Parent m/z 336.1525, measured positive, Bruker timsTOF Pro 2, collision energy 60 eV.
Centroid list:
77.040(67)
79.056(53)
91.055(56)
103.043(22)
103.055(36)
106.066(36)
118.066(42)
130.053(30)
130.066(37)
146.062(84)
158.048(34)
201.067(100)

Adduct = [M+H]+
Neutral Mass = 335.1445
Precursor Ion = C17H20F2N3O2+
Fragments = 201.067 C11H9N2O2+, 130.066 C6H9FNO+, 103.043 C4H6FNO+
Formula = C17H19F2N3O2
Rdbe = 9
Groups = amide; benzene ring; pyrazole
Smiles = Cc1ccc(-n2[nH]c(C(=O)NC3(C(F)F)CCCC3)cc2=O)cc1
